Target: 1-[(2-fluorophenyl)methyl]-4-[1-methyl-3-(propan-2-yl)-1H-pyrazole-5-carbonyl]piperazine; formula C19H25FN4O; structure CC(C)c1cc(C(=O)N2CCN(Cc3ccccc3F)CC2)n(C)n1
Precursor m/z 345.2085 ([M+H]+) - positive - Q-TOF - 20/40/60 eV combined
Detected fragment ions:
345.209, 100 = C19H26FN4O+ | 151.087, 70 = C8H11N2O+ | 109.045, 56 = C7H6F+ | 302.167, 5 = C17H21FN3O+ | 83.030, 5 | 108.069, 4 = C6H8N2+ | 259.125, 4 | 113.072, 3 = C5H9N2O+ | 136.064, 3 = C7H8N2O+ | 217.078, 2 | 303.165, 2 = C16H20FN4O+ | 194.130, 2 = C10H16N3O+
Collision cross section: 192.9
